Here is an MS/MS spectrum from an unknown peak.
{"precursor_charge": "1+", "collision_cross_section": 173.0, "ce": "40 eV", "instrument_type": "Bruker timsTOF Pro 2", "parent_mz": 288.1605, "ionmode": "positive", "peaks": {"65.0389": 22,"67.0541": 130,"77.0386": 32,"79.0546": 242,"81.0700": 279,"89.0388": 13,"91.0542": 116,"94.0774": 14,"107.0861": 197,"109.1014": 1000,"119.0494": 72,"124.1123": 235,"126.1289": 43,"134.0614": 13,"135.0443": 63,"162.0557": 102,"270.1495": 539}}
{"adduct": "[M+H]+", "formula": "C17H21NO3", "smiles": "O=C(Cc1cccc(C(=O)O)c1)NCC12CCC(CC1)C2"}
